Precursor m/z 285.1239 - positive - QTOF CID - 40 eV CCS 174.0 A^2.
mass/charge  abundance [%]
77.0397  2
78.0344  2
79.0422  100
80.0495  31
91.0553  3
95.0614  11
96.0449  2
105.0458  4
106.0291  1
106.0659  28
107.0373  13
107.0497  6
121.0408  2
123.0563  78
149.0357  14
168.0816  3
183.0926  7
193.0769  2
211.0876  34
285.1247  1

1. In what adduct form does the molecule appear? [M+H]+
2. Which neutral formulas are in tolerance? C10H22Cl2N4O (-1.6 ppm), C16H16N2O3 (+1.9 ppm), C15H21ClO3 (-4.6 ppm), C11H16F4N2O2 (+6.5 ppm), C14H13FN6 (-6.9 ppm); 32 CHNOPSFCl formulas within 10 ppm
3. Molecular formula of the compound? C16H16N2O3
4. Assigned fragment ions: 211.0876 C13H11N2O+, 123.0563 C6H7N2O+, 79.0422 C5H5N+
5. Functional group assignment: carboxylic acid; amide; benzene ring; pyridine
6. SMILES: C(C)(C(=O)O)C(NC(=O)c1ccncc1)c1ccccc1
